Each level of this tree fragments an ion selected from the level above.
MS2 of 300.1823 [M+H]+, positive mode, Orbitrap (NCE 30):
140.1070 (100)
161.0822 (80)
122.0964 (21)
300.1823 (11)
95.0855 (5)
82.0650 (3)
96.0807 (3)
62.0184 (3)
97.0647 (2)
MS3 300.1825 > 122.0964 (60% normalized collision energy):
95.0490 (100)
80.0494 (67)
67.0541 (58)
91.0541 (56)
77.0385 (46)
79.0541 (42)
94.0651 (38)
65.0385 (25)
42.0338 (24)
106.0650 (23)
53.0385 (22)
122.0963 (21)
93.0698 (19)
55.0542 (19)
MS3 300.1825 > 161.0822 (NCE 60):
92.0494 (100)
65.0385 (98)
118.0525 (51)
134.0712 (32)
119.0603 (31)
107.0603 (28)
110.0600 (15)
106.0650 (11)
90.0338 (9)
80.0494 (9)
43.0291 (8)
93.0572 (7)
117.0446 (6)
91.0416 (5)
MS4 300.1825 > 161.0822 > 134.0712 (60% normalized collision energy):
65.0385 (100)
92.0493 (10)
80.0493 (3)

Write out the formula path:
C16H22N5O+ -(C8H10N4O)-> C8H12N+
C16H22N5O+ -(C8H13NO)-> C8H9N4+ -(CHN)-> C7H8N3+
Formula	C16H21N5O
Smiles	O=C(CCC1CCNCC1)Nc1ccc(-c2ncn[nH]2)cc1
Name	3-(piperidin-4-yl)-N-[4-(4H-1,2,4-triazol-3-yl)phenyl]propanamide
